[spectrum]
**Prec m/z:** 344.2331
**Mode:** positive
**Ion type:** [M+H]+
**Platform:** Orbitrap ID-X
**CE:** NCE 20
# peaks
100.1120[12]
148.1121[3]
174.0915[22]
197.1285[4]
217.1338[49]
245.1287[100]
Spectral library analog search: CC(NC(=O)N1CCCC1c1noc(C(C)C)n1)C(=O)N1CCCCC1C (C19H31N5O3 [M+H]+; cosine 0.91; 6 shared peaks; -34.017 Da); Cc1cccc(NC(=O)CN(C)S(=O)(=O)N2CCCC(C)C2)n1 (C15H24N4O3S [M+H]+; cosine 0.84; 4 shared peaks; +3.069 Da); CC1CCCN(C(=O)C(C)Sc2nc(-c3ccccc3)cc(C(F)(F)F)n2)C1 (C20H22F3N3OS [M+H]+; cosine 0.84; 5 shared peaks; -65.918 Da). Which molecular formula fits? C20H29N3O2. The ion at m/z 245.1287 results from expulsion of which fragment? C6H13N. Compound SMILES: CC(NC(=O)N1CCCC1c1ccccc1)C(=O)N1CCCCC1C.
